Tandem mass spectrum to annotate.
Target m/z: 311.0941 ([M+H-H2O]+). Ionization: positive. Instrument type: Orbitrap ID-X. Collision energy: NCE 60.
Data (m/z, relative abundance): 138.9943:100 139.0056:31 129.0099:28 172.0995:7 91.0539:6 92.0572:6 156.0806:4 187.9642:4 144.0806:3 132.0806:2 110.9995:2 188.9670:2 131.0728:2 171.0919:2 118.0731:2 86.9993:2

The [M+H-H2O]+ assignment implies a neutral mass of 311.0941 + 17.0033 = 328.0974 Da.
33 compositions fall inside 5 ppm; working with C18H17ClN2O2 (-1.4 ppm; RDBE 11).
My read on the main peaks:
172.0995 C11H12N2+, loss of C7H4ClO
156.0806 C11H10N+, loss of C7H6ClNO
144.0806 C10H10N+, loss of C8H6ClNO
138.9943 C7H4ClO+, loss of C11H12N2
Spectrum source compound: Cn1cc(C(O)CNC(=O)c2cccc(Cl)c2)c2ccccc21, C18H17ClN2O2.
